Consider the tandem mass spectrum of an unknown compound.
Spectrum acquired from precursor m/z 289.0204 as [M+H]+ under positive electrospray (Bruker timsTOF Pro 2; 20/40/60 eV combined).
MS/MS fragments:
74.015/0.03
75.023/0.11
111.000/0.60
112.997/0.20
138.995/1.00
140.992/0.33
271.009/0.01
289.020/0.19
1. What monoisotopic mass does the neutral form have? 288.0124
2. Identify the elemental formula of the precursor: C14H10ClN2OS+
3. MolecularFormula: C14H9ClN2OS
4. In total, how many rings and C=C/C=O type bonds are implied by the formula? 11
5. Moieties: amide; benzene ring; thiazole; aryl chloride
6. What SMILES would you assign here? O=C(Nc1nc2ccccc2s1)c1ccc(Cl)cc1
